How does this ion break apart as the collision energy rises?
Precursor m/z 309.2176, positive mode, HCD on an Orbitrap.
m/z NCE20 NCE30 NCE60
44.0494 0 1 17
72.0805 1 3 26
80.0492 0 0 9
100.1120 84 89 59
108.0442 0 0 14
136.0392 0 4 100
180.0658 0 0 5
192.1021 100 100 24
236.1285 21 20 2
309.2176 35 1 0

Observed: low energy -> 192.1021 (C11H14NO2+) base peak; high energy -> 136.0392 (C7H6NO2+) base peak.
ADDUCT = [M+H]+
FORMULA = C17H28N2O3
CLASS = Benzene and substituted derivatives / Benzoic acids and derivatives
SMILES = CCCCOc1cc(C(=O)OCCN(CC)CC)ccc1N
NAME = Oxybuprocaine
